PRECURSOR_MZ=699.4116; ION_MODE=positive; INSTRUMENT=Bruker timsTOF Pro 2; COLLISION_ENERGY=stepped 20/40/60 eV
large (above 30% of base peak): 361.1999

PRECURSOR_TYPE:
[2M+Na]+
Based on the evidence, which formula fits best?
C20H26N4O
